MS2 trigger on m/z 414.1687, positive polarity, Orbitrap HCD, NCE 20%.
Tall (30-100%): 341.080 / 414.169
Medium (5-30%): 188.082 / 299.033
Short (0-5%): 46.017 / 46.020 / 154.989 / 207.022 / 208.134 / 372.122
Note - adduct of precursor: [M+H]+
MolecularFormula: C21H24ClN5O2
Top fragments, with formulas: 341.080 C17H14ClN4O2+, 299.033 C14H8ClN4O2+, 188.082 C10H10N3O+
Groups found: amide, benzene ring, pyridine, pyrazole, aryl chloride
Elucidated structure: CC(C)CNC(=O)c1ccc(NC(=O)c2cnc3c(cnn3C(C)C)c2)cc1Cl
